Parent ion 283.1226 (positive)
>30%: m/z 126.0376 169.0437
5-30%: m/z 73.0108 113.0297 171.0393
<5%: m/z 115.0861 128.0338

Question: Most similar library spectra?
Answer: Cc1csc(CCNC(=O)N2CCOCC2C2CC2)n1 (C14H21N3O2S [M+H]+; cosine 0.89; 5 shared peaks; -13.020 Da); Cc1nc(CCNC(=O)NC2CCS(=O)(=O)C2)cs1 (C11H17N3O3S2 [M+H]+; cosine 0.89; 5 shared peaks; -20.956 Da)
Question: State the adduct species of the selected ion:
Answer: [M+H]+
Question: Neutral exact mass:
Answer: 282.1150
Question: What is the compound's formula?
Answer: C12H18N4O2S
Question: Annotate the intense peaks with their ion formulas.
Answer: 169.0437 C7H9N2OS+; 126.0376 C6H8NS+; 113.0297 C5H7NS+
Question: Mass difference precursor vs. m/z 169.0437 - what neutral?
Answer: C5H10N2O
Question: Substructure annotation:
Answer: lactam; urea; thiazole
Question: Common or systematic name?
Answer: 3-ethyl-N-[2-(5-methyl-1,3-thiazol-2-yl)ethyl]-4-oxoimidazolidine-1-carboxamide
Question: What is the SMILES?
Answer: CCN1CN(C(=O)NCCc2ncc(C)s2)CC1=O
Question: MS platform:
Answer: Bruker timsTOF Pro 2
Question: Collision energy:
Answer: stepped 20/40/60 eV
Question: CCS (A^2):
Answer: 168.3
